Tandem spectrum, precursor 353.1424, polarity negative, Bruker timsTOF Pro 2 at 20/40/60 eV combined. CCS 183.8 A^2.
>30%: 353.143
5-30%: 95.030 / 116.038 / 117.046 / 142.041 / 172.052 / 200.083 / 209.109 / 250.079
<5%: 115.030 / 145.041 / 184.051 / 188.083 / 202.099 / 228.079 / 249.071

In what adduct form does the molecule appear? [M-H]-
Exact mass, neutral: 354.1492
Formula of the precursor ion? C19H18FN4O2-
Which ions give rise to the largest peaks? 209.109 C11H14FN2O-; 200.083 C11H10N3O-; 142.041 C8H4N3-; 116.038 C7H4N2-; 95.030 C6H4F-
What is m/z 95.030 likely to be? C6H4F-
If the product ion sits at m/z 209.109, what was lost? C8H4N2O
Write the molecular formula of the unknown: C19H19FN4O2
How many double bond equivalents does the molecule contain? 12
What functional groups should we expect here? amide; benzene ring; imidazole; aryl fluoride
Annotated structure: CCN(CC(=O)NCc1ccc(F)cc1)C(=O)c1ccc2[nH]cnc2c1
